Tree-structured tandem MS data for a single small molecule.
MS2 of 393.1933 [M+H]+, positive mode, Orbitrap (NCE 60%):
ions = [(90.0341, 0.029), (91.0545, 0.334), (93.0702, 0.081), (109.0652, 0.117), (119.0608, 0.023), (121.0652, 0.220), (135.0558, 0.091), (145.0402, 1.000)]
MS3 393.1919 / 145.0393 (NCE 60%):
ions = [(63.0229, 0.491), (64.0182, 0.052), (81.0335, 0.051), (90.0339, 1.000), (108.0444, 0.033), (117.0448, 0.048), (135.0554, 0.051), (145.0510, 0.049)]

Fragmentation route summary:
C22H25N4O3+, minus C14H20N2O2 gives C8H5N2O+
Formula	C22H24N4O3
Smiles	c1(C(=O)N2CCCC(C(=O)NCc3ccccc3OC)C2)ccc2[nH]ncc2c1
